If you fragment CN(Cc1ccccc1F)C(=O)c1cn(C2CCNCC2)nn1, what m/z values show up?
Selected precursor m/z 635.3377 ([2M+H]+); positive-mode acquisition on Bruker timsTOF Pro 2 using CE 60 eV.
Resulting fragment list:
82.065 26 C5H8N+
84.081 100 C5H10N+
109.045 35 C7H6F+
149.040 5 C9H6FO+
190.066 4
192.082 11
200.086 2
202.102 3
204.081 2
207.093 8
235.098 17 C14H11N4+
Ion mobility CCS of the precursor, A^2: 260.8
